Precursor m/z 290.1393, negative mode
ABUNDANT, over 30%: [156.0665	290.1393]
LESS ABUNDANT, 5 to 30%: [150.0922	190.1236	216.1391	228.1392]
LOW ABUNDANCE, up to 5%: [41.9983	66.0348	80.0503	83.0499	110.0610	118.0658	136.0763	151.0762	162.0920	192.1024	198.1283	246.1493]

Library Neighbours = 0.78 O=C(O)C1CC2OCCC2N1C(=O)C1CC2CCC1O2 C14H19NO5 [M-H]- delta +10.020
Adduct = [M-H]-
Formula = C16H21NO4
Smiles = O=C(O)C1CC2OCCC2N1C(=O)C1CC2C=CC1CC2
Instrument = Orbitrap ID-X, MSn scans merged into one pseudo-MS2
Collision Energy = NCE 20/40/45/60 merged
